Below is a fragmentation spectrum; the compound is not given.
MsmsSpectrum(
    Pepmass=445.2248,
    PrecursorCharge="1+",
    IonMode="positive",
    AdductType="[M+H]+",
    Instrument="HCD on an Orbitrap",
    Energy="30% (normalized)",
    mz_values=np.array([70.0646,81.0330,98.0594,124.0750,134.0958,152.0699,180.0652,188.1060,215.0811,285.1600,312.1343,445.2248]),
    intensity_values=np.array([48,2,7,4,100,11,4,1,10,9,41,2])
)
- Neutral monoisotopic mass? 444.2161
- Which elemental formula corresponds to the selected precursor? C26H29N4O3+
- What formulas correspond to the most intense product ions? 312.1343 C17H18N3O3+; 134.0958 C9H12N+; 70.0646 C4H8N+
- m/z 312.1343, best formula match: C17H18N3O3+
- The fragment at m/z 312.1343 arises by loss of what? C9H11N
- Structurally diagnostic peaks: 70.0646 = pyrrolinium (proline/pyrrolidine immonium)
- Formula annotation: C26H28N4O3
- Key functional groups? amide, lactam, benzene ring, pyrrolidine
- Proposed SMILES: Cc1ccc(-c2noc(C3CCCN3C(=O)C3CC(=O)N(c4ccc(C)c(C)c4)C3)n2)cc1
- Name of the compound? 1-(3,4-DIMETHYLPHENYL)-4-{2-[3-(4-METHYLPHENYL)-1,2,4-OXADIAZOL-5-YL]PYRROLIDINE-1-CARBONYL}PYRROLIDIN-2-ONE
